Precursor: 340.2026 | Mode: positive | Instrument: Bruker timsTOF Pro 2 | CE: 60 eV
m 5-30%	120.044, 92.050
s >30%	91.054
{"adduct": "[M+H]+", "neutral_mass": "339.1947", "formula": "C20H25N3O2", "fragments": "120.044 C7H6NO+, 92.050 C6H6N+, 91.054 C7H7+", "diagnostic_ions": "91.054 = benzyl/tropylium", "smiles": "Cc1ccc(C(=O)NC(C)C2CN(Cc3ccccc3)CCO2)cn1"}
